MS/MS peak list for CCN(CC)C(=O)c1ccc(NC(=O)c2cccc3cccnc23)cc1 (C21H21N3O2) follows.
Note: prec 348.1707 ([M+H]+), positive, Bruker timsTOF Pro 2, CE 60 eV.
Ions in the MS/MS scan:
| mz | intensity |
| :-: | :-: |
| 77.039 | 2.7 |
| 101.039 | 8.8 |
| 128.050 | 100.0 |
| 156.045 | 86.0 |
Collision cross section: 188.7
